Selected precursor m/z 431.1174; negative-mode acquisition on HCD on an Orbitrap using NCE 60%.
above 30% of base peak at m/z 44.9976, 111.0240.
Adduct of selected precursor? [M+Cl]-. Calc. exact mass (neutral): 396.1485. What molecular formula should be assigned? C22H21FN2O4. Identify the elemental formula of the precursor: C22H21ClFN2O4-. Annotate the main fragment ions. 111.0240 C9H3-; 44.9976 CHO2-. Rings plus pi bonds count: 13. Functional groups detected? ester, amide, methoxy, benzene ring, indole, pyrrolidine, aryl fluoride. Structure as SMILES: c12ccccc1c(CC(=O)N1CC(Oc3ccccc3F)CC1C(=O)OC)c[nH]2.
